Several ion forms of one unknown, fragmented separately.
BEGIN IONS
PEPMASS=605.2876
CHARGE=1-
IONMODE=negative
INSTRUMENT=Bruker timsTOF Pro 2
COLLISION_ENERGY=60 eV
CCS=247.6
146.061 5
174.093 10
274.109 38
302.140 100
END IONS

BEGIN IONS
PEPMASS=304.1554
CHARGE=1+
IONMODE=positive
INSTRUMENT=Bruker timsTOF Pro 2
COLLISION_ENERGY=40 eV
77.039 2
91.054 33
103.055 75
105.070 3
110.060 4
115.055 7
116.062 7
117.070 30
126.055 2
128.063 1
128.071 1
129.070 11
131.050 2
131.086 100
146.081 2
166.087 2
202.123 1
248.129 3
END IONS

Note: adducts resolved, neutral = 303.1474 from 605.2876 as [2M-H]-, 303.1481 from 304.1554 as [M+H]+.
Deduce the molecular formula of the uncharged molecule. C17H21NO4. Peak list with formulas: from the [M+H]+ precursor, 131.086 C10H11+, 129.070 C10H9+, 117.070 C9H9+, 103.055 C8H7+, 91.054 C7H7+. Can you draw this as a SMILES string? O=C(O)C1(O)CCN(C(=O)C2(c3ccccc3)CCC2)CC1.
